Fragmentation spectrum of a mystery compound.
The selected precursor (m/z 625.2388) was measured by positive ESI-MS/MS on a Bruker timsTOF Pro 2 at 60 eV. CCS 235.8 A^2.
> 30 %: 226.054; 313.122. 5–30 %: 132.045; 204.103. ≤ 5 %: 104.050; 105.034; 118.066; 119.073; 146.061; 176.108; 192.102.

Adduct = [2M+H]+
Neutral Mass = 312.1144
Precursor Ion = C28H41N4O8S2+
Fragments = 226.054 C10H12NO3S+, 204.103 C12H14NO2+, 132.045 C8H6NO+
Formula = C14H20N2O4S
Rdbe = 6
Groups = amide; alcohol; sulfonamide; benzene ring
Smiles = CCS(=O)(=O)NCc1ccc(C(=O)N2CC(C)(O)C2)cc1
